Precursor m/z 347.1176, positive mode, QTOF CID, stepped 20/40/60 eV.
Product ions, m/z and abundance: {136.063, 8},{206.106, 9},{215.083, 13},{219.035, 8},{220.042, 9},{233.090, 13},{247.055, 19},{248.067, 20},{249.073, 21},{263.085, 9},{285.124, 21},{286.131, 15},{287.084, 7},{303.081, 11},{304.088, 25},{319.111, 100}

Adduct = [M+H]+
Neutral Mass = 346.1100
Formula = C16H18N4O3S
Smiles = C1(=O)CCCN1c1ccc(NC(=O)c2snnc2CC)cc1OC
Name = 4-ethyl-N-[3-methoxy-4-(2-oxopyrrolidin-1-yl)phenyl]-1,2,3-thiadiazole-5-carboxamide
